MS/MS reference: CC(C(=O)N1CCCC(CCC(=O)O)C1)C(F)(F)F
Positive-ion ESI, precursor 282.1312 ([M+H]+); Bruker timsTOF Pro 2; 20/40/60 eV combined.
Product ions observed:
x <- c(140.108, 96.081, 282.132, 220.095, 264.121, 77.020, 81.058, 97.026)
abundance <- c(100, 59, 10, 7, 5, 4, 3, 3)
